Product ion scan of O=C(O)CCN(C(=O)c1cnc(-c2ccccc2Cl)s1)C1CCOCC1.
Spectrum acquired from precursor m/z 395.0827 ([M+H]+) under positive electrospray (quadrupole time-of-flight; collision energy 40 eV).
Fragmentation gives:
193.9836 55
195.9990 89
221.9780 100
239.9887 5
251.0049 51
280.0558 4
311.0259 53
395.0833 26
